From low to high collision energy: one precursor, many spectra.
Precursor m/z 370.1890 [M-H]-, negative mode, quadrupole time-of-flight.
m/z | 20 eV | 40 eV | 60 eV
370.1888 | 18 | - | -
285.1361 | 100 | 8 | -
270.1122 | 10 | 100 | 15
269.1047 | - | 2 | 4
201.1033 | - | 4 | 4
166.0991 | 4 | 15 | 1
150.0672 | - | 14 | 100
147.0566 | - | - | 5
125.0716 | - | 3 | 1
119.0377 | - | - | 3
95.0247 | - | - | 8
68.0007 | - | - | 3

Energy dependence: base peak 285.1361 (C15H17N4O2-) at low CE -> 150.0672 (C7H8N3O-) at high CE.
1. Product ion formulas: 285.1361 C15H17N4O2-; 166.0991 C8H12N3O-; 150.0672 C7H8N3O-
2. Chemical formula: C19H25N5O3
3. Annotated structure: Cc1noc(C2CCN(C(=O)c3ccc(NC(=O)NC(C)C)cc3)CC2)n1
4. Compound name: 1-{4-[4-(3-methyl-1,2,4-oxadiazol-5-yl)piperidine-1-carbonyl]phenyl}-3-(propan-2-yl)urea
